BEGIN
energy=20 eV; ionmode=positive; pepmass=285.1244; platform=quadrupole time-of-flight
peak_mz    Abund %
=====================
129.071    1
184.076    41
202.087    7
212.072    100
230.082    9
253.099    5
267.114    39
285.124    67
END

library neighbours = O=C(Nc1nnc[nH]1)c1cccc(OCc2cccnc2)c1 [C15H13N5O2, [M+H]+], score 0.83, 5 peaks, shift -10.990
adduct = [M+H-CH3OH]+
candidate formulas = C17H20N2O4 (+3.3 ppm), C15H17FN6O (-4.6 ppm), C14H24N2O4S (-7.4 ppm); 46 CHNOPSFCl formulas within 10 ppm
formula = C17H20N2O4
fragments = 267.114 C16H15N2O2+; 253.099 C15H13N2O2+; 212.072 C13H10NO2+; 184.076 C12H10NO+
neutral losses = H2O (water) to 267.114; CH4O (methanol) to 253.099
smiles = COC(CNC(=O)c1ccc(Oc2cccc(C)c2)cn1)OC
